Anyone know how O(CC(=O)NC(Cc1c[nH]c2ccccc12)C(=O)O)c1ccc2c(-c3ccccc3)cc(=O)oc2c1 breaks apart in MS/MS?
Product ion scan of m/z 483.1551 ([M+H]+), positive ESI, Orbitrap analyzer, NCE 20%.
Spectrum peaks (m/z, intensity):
strong [over 30%]: 130.065	188.071	437.150 | medium [5 to 30%]: 159.092	296.092	483.155 | weak [up to 5%]: 170.060	465.145
